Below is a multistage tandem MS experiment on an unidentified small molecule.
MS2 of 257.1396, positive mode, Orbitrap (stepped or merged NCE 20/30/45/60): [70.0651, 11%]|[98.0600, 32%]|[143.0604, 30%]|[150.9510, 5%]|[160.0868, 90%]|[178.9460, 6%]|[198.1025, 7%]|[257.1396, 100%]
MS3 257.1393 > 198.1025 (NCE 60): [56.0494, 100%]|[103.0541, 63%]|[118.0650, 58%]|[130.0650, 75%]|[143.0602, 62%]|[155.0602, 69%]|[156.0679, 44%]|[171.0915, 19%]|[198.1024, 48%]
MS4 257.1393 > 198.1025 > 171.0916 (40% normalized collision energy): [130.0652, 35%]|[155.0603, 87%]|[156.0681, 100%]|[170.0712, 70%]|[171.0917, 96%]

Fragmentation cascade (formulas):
C14H17N4O+ -(C2H5NO)-> C12H12N3+ -(CHN)-> C11H11N2+
- How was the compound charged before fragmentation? [M+H]+
- Which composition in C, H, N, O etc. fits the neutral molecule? C14H16N4O
- Tentative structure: Cc1ccc2ncnc(NC3CC(=O)N(C)C3)c2c1
